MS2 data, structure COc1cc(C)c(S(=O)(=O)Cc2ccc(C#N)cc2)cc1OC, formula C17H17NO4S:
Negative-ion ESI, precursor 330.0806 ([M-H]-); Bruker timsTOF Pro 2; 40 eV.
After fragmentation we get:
151.0399 / 100, 236.0717 / 54, 135.0444 / 53 = C8H7O2-, 116.0498 / 36 = C8H6N-, 199.0063 / 27 = C8H7O4S-, 235.0643 / 21, 221.0473 / 20, 208.0763 / 17
